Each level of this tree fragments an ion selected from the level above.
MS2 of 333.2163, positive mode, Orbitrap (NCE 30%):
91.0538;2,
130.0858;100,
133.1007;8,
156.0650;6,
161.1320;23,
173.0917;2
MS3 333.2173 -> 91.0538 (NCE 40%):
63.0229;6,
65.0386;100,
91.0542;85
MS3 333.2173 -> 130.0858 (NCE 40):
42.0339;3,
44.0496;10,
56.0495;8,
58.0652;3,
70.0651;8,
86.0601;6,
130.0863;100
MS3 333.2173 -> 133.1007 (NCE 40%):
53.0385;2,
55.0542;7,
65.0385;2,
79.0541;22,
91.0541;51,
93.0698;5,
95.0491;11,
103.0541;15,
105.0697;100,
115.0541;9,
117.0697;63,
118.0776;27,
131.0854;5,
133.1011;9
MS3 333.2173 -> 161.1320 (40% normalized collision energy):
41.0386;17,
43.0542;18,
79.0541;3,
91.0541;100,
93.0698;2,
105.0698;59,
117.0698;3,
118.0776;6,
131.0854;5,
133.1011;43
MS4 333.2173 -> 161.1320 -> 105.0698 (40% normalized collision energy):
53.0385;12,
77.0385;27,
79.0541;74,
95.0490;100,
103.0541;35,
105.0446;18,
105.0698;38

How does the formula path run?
C19H29N2O3+ -(C13H17NO)-> C6H12NO2+
C19H29N2O3+ -(C9H16N2O3)-> C10H13+
C19H29N2O3+ -(C7H12N2O3)-> C12H17+ -(C4H8)-> C8H9+
Q: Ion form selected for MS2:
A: [M+H]+
Q: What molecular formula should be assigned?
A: C19H28N2O3
Q: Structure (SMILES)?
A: C1C2COCC(CN1C(=O)NC(CC)c1ccc(C(C)C)cc1)O2
